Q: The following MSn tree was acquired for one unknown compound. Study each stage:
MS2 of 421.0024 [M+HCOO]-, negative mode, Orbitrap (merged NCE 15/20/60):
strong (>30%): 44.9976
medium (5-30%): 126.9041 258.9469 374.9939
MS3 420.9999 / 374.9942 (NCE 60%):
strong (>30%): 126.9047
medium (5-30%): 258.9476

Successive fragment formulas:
C12H14IN4O5-, minus CH2O2 gives C11H12IN4O3-
- Suggest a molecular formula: C11H13IN4O3
- Compound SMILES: O1C(CO)C(O)CC1n1cc(I)c2c(N)ncnc21
